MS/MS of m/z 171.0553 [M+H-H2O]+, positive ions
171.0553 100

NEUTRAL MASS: 188.0586
FORMULA: C10H8N2O2
INSTRUMENT: Orbitrap ID-X
COLLISION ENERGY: 20% (normalized)
